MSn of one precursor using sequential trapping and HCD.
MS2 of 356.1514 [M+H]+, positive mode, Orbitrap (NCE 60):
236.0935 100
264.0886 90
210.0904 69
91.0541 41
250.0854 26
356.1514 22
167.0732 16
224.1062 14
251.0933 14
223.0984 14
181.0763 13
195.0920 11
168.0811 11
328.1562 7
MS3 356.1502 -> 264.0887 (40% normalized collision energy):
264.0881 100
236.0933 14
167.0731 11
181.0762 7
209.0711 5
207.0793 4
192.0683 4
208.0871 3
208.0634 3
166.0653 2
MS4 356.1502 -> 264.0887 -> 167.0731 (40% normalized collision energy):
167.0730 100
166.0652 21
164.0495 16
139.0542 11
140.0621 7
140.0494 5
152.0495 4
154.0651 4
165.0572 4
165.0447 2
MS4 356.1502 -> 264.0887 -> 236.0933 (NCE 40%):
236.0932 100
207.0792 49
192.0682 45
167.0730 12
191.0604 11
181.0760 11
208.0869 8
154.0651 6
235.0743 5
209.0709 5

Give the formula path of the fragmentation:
C21H18N5O+ -(C7H8)-> C14H10N5O+ -(CO)-> C13H10N5+
From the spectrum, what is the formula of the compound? C21H17N5O
Predicted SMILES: O=C1Nc2cc3[nH]nc(-c4ccncc4)c3cc2CN1Cc1ccccc1
